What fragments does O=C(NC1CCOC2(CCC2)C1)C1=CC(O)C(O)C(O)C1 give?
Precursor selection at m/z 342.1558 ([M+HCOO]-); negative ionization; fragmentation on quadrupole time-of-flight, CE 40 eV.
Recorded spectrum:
261.1233[0.02],
260.1283[1.00] [C15H18NO3-],
252.1236[0.02] [C13H18NO4-],
250.1453[0.08] [C14H20NO3-],
232.0976[0.21] [C13H14NO3-],
222.1138[0.40] [C12H16NO3-],
136.0403[0.04] [C7H6NO2-],
111.0455[0.18] [C6H7O2-],
93.0355[0.07] [C6H5O-],
85.0296[0.05] [C4H5O2-],
81.0354[0.07] [C5H5O-]
